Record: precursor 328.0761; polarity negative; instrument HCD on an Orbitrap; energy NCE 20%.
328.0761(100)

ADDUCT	[M-H]-
FORMULA	C16H15N3O3S
